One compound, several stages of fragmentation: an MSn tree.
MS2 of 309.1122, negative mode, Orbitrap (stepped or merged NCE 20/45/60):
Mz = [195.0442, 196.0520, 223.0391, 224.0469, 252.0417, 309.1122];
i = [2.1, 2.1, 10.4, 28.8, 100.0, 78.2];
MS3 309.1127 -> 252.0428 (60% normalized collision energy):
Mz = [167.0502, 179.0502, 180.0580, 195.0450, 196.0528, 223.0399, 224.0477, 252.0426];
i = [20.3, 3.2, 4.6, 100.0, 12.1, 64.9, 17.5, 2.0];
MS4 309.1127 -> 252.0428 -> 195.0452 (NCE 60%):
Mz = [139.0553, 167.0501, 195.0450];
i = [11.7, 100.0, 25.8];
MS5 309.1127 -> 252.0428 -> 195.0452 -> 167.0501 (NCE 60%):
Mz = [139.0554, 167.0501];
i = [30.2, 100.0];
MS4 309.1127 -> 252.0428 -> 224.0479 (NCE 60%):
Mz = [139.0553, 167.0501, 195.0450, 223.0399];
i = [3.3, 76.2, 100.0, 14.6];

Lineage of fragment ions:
C19H17O4- -(C4H9)-> C15H8O4- -(CO)-> C14H8O3-
Q: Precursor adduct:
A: [M-H]-
Q: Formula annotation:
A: C19H18O4
Q: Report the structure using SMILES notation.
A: CCCCOc1ccc(-c2cc3ccc(O)cc3oc2=O)cc1
Q: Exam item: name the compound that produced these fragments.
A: 3-(4-butoxyphenyl)-7-hydroxychromen-2-one
